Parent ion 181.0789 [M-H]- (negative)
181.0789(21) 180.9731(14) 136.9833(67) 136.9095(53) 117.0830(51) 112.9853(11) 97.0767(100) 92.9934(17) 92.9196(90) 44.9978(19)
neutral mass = 182.0867
formula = C6H12F2N2O2
precursor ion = C6H11F2N2O2-
instrument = Orbitrap ID-X
collision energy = 20% (normalized)
